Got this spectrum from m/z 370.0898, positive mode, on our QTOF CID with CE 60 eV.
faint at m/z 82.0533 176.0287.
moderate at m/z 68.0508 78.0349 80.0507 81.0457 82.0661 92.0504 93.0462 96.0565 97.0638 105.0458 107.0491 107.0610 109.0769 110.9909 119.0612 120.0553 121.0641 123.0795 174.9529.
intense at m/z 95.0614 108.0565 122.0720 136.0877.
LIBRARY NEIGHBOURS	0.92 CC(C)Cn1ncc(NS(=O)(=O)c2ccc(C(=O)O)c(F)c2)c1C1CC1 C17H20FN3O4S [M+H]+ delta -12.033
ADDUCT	[M+H]+
NEUTRAL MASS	369.0817
CANDIDATE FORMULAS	C15H19N3O4S2 (+2.2 ppm), C20H16FNO3S (-2.6 ppm), C10H12ClF4N9 (-4.1 ppm), C11H17ClFN5O6 (-7.1 ppm), C12H12F5N5O3 (-9.5 ppm); 132 CHNOPSFCl formulas within 10 ppm
FORMULA	C15H19N3O4S2
SMILES	CC(C)Cn1ncc(NS(=O)(=O)c2cc(C(=O)O)cs2)c1C1CC1
